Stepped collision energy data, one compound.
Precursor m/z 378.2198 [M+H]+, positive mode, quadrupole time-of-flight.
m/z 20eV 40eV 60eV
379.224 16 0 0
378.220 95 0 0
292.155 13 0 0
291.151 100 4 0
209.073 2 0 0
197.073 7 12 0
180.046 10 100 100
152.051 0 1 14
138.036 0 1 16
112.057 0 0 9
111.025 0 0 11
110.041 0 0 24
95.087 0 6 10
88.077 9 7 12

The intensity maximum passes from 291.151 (C16H20FN2O2+) at low energy to 180.046 (C9H7FNO2+) at high energy.
{"fragments": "291.151 C16H20FN2O2+; 197.073 C9H10FN2O2+; 180.046 C9H7FNO2+; 152.051 C8H7FNO+; 138.036 C7H5FNO+; 110.041 C6H5FN+; 95.087 C7H11+; 88.077 C4H10NO+", "formula": "C20H28FN3O3", "smiles": "CC(=O)Nc1ccc(F)c(C(=O)NCC2(N3CCOCC3)CCCCC2)c1"}
